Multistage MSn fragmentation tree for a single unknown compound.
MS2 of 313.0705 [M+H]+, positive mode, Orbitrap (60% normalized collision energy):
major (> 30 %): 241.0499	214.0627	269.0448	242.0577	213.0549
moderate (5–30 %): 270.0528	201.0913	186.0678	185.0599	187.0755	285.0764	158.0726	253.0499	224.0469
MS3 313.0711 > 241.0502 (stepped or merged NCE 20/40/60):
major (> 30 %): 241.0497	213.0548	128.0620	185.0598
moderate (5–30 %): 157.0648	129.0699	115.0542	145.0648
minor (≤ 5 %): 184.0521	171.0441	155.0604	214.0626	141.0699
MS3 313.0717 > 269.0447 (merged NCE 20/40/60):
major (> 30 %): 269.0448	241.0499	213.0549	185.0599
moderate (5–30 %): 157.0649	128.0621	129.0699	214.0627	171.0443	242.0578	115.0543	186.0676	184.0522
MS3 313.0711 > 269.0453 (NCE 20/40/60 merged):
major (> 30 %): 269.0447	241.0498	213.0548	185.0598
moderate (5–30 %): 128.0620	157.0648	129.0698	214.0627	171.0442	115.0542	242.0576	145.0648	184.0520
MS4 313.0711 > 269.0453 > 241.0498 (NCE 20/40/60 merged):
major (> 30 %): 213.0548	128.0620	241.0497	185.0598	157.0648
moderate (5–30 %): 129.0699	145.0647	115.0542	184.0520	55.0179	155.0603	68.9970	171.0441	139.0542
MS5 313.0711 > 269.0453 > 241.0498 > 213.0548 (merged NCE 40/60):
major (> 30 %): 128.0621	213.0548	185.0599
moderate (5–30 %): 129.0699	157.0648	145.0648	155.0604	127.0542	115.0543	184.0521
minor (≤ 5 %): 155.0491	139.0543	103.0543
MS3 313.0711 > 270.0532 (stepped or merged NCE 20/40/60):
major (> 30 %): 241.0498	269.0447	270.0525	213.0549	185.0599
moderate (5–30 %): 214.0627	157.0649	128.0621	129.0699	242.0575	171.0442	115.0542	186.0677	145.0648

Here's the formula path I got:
C17H13O6+ -(C3H4O2)-> C14H9O4+
C17H13O6+ -(C2H4O)-> C15H9O5+ -(CO)-> C14H9O4+ -(CO)-> C13H9O3+
C17H13O6+ -(C2H3O)-> C15H10O5+
1. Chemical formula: C17H12O6
2. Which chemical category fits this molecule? Coumarins and derivatives / Furanocoumarins
3. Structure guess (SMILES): O1C=CC2c3c(cc(OC)c4c5c(c(=O)oc34)C(=O)CC5)OC12
4. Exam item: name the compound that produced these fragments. AFLATOXIN B1
